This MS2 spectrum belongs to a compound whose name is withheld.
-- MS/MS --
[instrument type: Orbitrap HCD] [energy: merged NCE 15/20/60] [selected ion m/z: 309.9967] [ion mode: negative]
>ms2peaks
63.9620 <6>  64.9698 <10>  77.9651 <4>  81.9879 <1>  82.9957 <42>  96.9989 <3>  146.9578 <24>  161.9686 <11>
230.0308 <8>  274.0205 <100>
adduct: [M+Cl]-
formula: C10H13NO4S2
smiles: O=C(O)C1CCN(S(=O)(=O)c2cccs2)CC1
